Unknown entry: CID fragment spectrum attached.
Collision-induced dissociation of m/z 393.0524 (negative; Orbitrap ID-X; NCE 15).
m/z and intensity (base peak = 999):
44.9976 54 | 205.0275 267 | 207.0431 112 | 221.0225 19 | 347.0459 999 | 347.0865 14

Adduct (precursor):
[M+HCOO]-
Elemental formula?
C16H14Cl2N4O
Which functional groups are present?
benzene ring, aryl chloride
Inferred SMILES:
Clc1ccc(OCc2ccccc2Cl)c(CNc2ncn[nH]2)c1
What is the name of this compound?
N-{5-chloro-2-[(2-chlorobenzyl)oxy]benzyl}-1H-1,2,4-triazol-3-amine
